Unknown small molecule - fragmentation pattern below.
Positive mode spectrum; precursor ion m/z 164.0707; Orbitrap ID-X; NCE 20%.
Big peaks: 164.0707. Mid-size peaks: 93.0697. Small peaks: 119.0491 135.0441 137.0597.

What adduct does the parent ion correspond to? [M+H]+. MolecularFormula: C9H9NO2. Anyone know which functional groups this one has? carboxylic acid, secondary amine, benzene ring. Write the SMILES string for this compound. O=C(O)c1ccc2c(c1)CNC2. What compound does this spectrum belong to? Isoindoline-5-carboxylic acid.
